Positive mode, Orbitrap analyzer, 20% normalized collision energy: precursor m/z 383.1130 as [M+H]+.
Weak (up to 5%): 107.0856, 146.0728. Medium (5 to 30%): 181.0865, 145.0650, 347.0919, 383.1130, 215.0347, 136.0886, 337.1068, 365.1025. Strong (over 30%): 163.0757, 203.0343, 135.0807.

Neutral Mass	382.1053
Precursor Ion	C21H19O7+
Formula	C21H18O7
Rdbe	13
Class	Furanocoumarins
Smiles	o1ccc2cc3ccc(=O)oc3c(OCC3OC3(C)CC3C=C(C)C(=O)O3)c12
Name	2',3'-Epoxyindicolactone
